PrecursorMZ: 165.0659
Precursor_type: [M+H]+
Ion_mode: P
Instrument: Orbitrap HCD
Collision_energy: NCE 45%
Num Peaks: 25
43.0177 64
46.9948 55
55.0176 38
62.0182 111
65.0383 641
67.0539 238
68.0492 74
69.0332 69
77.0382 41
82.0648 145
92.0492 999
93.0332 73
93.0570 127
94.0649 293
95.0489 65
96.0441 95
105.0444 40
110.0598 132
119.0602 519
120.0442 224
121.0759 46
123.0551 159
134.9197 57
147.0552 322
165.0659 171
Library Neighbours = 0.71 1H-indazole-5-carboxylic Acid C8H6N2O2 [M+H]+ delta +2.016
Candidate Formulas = C8H8N2O2 (+0.3 ppm)
Formula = C8H8N2O2
Neutral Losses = H2O (water) to 147.0552; CO2 (carbon dioxide) to 121.0759; CH2O2 (formic acid (or H2O + CO)) to 119.0602
Smiles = O=C(O)c1cncnc1C1CC1
